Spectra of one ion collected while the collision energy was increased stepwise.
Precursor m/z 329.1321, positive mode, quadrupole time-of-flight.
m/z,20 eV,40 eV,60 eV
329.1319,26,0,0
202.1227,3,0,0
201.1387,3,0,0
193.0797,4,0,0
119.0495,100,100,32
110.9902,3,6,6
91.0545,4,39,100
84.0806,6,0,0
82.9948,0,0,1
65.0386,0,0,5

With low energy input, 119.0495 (C8H7O+) is the prominent product ion; with high energy input, 91.0545 (C7H7+) is.
{"adduct": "[M+H]+", "fragments": "119.0495 C8H7O+, 91.0545 C7H7+", "formula": "C18H20N2O2S", "smiles": "Cc1ccc(C(=O)N2CCC(NC(=O)c3ccsc3)CC2)cc1"}
